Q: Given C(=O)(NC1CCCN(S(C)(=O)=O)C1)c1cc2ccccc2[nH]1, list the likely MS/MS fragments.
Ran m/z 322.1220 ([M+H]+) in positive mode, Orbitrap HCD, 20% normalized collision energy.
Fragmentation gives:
mz 118.0650 intensity 89 [C8H8N+]
mz 144.0444 intensity 100 [C9H6NO+]
mz 162.0584 intensity 18 [C6H12NO2S+]
mz 179.0851 intensity 4 [C6H15N2O2S+]
mz 205.0643 intensity 35 [C7H13N2O3S+]
mz 322.1220 intensity 9 [C15H20N3O3S+]
